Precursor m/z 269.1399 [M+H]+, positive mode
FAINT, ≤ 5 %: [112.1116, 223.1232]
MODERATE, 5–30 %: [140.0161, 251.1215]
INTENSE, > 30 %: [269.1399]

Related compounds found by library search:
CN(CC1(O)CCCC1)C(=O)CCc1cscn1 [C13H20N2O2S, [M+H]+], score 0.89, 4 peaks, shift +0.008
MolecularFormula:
C15H16N4O
Best-matching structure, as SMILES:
Cc1nc2ccccc2n1Cc1noc(C2(C)CC2)n1
Instrument:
Orbitrap ID-X
Energy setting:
NCE 20
